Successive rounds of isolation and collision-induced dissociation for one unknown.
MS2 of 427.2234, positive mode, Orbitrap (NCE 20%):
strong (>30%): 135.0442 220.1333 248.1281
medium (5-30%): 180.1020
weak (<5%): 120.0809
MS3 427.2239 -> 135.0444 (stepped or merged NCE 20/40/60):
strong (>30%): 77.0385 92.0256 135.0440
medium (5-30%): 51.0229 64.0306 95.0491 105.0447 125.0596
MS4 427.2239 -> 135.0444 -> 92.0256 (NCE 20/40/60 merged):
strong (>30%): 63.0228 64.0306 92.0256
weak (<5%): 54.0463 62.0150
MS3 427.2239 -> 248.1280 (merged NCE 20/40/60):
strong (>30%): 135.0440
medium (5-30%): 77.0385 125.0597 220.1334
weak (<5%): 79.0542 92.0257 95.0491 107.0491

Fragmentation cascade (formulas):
C24H31N2O5+ -(C16H24N2O3)-> C8H7O2+ -(C2H3O)-> C6H4O+
C24H31N2O5+ -(C10H13NO2)-> C14H18NO3+
{"adduct": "[M+H]+", "formula": "C24H30N2O5", "smiles": "COC(=O)C(Cc1ccccc1)NC(=O)C(CC(C)C)NC(=O)c1ccc(OC)cc1"}
